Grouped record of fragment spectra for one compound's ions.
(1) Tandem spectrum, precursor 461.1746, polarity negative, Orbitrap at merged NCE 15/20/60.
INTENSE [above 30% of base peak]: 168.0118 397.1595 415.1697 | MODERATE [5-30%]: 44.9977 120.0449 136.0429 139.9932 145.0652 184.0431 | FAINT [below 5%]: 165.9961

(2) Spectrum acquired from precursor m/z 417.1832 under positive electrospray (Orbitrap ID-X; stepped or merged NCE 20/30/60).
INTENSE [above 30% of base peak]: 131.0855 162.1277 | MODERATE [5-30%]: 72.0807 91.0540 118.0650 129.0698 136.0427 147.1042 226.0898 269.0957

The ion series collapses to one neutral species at 416.1764 from 461.1746 as [M+HCOO]-, 416.1759 from 417.1832 as [M+H]+.
Formula: C22H28N2O4S
Fragments: from the [M+H]+ precursor, 269.0957 C12H17N2O3S+; 226.0898 C11H16NO2S+; 162.1277 C11H16N+; 131.0855 C10H11+; 91.0540 C7H7+
Smiles: c1(CNC(=O)C2(O)CCc3ccccc3C2)ccc(S(=O)(=O)N(CC)CC)cc1
